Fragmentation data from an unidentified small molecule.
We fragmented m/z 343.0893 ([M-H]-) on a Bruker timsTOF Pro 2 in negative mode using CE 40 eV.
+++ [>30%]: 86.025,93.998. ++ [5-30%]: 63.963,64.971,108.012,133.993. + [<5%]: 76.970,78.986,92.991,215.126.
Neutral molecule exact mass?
344.0961
Composition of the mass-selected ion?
C15H20ClN2O3S-
Fragment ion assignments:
133.993 C3H4NO3S-; 108.012 C2H6NO2S-; 93.998 CH4NO2S-; 64.971 HO2S-; 63.963 O2S-
What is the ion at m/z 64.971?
HO2S-
Proposed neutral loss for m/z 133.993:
C12H16ClN
What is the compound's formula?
C15H21ClN2O3S
Rings/DBs:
6
Q: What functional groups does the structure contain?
amide, sulfonamide, benzene ring, aryl chloride
Suggested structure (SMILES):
CNS(=O)(=O)CC(=O)N(Cc1ccccc1Cl)C1CCCC1
Compound:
N-[(2-chlorophenyl)methyl]-N-cyclopentyl-2-(methylsulfamoyl)acetamide
